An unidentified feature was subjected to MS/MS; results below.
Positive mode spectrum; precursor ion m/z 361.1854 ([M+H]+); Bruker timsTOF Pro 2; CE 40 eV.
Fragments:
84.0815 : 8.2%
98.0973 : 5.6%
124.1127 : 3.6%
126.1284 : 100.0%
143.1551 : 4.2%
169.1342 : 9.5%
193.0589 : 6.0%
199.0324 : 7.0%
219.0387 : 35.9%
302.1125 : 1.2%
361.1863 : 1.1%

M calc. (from [M+H]+): 361.1854 - 1.0073 = 360.1781 Da
Note: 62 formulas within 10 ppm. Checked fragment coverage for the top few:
C11H29N4O7P +2.0 ppm, 93%
C16H23F3N4O2 +2.3 ppm, 97%
C14H20N10O2 +2.9 ppm, 96%
C10H25FN6O7 +3.5 ppm, 93%
Alternative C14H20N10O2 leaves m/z 199.0324 unexplained; C16H23F3N4O2 annotates it as C8H5F2N2O2+.
Fragment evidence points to C16H23F3N4O2; deviation +2.3 ppm, 6 rings plus double bonds.
Peak-by-peak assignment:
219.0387 C8H6F3N2O2+, loss of C8H18N2
199.0324 C8H5F2N2O2+, loss of C8H19FN2
193.0589 C7H8F3N2O+, loss of C9H16N2O
169.1342 C9H17N2O+, loss of C7H7F3N2O
126.1284 C8H16N+, loss of C8H8F3N3O2
98.0973 C6H12N+, loss of C10H12F3N3O2
84.0815 C5H10N+, loss of C11H14F3N3O2; tetrahydropyridinium (piperidine type)
Substructures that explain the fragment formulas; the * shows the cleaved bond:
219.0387 *C(=O)Nc1cnc(C(F)(F)F)cc1OC
193.0589 *Nc1cnc(C(F)(F)F)cc1OC
169.1342 *C(=O)NC1CCN(CCC)CC1
126.1284 *C1CCN(CCC)CC1
The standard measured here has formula C16H23F3N4O2 and structure CCCN1CCC(NC(=O)Nc2cnc(C(F)(F)F)cc2OC)CC1.
